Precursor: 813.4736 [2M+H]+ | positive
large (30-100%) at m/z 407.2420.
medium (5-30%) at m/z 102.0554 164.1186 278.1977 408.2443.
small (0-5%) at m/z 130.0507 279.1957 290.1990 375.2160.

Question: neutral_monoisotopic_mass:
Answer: 406.2329
Question: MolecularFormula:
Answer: C19H30N6O4
Question: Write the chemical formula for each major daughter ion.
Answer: 278.1977 C14H24N5O+, 164.1186 C9H14N3+, 102.0554 C4H8NO2+
Question: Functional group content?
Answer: amide; lactam; methoxy; tertiary amine; carbamate; piperazine; pyrazole
Question: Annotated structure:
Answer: O=C(OC)N(C)CC(=O)N1CCN(C2CCCN(c3cc(C)nn3C)C2=O)CC1
Question: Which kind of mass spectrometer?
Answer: Bruker timsTOF Pro 2
Question: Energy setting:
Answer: stepped 20/40/60 eV
Question: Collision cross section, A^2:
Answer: 272.9
